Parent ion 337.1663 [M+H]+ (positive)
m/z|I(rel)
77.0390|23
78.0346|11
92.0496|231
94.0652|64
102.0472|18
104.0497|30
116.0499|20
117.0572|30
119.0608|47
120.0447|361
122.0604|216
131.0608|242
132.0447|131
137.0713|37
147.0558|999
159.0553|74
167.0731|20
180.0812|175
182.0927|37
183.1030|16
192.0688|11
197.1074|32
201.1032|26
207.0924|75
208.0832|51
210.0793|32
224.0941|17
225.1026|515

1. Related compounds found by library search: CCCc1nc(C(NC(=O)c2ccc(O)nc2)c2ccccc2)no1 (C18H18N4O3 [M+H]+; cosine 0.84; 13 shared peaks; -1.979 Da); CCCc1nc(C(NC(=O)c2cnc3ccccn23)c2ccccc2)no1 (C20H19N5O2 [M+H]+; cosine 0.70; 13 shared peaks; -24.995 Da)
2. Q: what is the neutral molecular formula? C19H20N4O2
3. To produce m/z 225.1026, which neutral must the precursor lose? C5H8N2O
4. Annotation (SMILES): CCCc1nc(C(NC(=O)c2ccc(C)nc2)c2ccccc2)no1
5. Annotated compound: 6-methyl-N-[phenyl(5-propyl-1,2,4-oxadiazol-3-yl)methyl]pyridine-3-carboxamide
6. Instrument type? Bruker timsTOF Pro 2
7. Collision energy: 40 eV
8. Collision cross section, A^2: 195.0
